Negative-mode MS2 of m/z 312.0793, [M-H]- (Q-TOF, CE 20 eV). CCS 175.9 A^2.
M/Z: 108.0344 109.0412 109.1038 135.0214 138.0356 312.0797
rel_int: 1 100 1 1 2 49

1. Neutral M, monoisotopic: 313.0863
2. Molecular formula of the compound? C16H12FN3O3
3. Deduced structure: O=C(Cc1coc(-c2ccc(F)cc2)n1)Nc1cnccc1O
